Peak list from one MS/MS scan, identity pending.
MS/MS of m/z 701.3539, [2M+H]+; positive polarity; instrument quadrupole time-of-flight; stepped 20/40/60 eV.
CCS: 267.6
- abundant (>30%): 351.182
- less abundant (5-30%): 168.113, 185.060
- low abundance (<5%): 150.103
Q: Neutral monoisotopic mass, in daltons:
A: 350.1743
Q: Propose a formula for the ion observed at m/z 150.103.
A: C8H12N3+
Q: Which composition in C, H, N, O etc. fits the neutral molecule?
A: C20H22N4O2
Q: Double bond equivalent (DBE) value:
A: 12
Q: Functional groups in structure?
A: amide; methoxy; benzene ring
Q: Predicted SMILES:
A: c1(OC)cc2ccccc2cc1C(=O)NC1CCc2nnc(CC)n2C1
